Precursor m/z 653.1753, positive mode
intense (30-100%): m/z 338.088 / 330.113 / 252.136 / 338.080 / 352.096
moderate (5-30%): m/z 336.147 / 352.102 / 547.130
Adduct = [2M+Na]+
Neutral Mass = 315.0941
Formula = C14H18FNO4S
Instrument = Bruker timsTOF Pro 2
Collision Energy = 20 eV
Ccs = 237.0
